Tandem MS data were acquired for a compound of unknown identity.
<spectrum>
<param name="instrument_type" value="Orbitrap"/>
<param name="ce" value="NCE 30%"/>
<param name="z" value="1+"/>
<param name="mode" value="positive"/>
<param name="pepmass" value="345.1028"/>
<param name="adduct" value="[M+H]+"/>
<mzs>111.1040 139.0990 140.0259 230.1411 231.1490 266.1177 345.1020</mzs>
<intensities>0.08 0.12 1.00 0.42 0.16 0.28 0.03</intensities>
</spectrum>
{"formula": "C15H21ClN2O3S", "smiles": "CC1CCN(C(=O)CN(c2ccccc2Cl)S(C)(=O)=O)CC1"}
